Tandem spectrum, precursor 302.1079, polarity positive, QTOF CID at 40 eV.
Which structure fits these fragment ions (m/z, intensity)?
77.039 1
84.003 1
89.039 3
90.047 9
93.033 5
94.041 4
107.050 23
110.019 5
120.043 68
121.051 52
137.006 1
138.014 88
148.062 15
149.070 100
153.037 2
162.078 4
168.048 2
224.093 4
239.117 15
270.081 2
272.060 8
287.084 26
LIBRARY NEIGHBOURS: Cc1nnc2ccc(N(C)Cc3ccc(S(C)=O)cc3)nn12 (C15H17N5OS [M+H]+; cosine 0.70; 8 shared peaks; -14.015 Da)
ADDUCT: [M+H]+
FORMULA: C14H15N5OS
FRAGMENTS: 287.084 C13H13N5OS+, 239.117 C13H13N5+, 121.051 C5H5N4+
SMILES: CN(Cc1ccc(S(C)=O)cc1)c1ncnc2nc[nH]c12
